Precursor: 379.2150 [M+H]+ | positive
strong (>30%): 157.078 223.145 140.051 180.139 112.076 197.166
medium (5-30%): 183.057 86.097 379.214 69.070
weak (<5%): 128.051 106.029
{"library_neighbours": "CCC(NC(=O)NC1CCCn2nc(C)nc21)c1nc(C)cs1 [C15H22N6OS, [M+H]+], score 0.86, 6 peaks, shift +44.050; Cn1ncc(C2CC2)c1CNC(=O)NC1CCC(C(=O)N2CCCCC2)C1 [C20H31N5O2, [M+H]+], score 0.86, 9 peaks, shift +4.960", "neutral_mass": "378.2067", "candidate_formulas": "C19H27FN4O3 (+2.7 ppm), C13H29F3N4O5 (-3.4 ppm), C18H31FO7 (+6.2 ppm), C17H26F4N4O (+9.1 ppm), C26H31Cl (-9.8 ppm); 52 CHNOPSFCl formulas within 10 ppm", "formula": "C19H27FN4O3", "fragments": "223.145 C12H19N2O2+, 197.166 C11H21N2O+, 183.057 C8H8FN2O2+, 157.078 C7H10FN2O+, 140.051 C7H7FNO+, 112.076 C6H10NO+, 86.097 C5H12N+, 69.070 C5H9+", "smiles": "COc1ccnc(CNC(=O)NC2CCC(C(=O)N3CCCCC3)C2)c1F", "instrument": "Bruker timsTOF Pro 2", "collision_energy": "stepped 20/40/60 eV", "ccs": "197.7"}
